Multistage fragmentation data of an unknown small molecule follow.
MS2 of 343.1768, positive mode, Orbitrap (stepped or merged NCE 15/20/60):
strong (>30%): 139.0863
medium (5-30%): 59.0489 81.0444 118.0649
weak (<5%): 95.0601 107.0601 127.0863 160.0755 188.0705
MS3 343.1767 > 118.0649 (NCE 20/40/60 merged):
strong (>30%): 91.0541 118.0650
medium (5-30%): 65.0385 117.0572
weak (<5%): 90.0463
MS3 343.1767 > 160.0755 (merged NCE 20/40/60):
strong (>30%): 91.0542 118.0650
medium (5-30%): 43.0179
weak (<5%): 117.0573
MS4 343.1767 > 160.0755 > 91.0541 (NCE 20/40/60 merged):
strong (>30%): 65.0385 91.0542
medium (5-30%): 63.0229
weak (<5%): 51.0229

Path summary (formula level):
C18H23N4O3+ -(C10H15N3O3)-> C8H8N+
C18H23N4O3+ -(C8H13N3O2)-> C10H10NO+ -(C3H3NO)-> C7H7+
Q: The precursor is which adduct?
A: [M+H]+
Q: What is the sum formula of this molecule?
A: C18H22N4O3
Q: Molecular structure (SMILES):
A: C(C)(=O)N1c2ccccc2CC1C(=O)NCc1cnn(CCOC)c1
